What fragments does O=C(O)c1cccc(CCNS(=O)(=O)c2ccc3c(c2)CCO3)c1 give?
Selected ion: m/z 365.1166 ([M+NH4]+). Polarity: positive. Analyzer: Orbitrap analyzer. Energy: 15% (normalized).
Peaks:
- abundant [> 30 %]: 348.0896 [C17H18NO5S+],148.0755 [C9H10NO+]
- less abundant [5–30 %]: 330.0795 [C17H16NO4S+],183.0110 [C8H7O3S+],149.0596 [C9H9O2+]
- low abundance [≤ 5 %]: 166.0863 [C9H12NO2+]
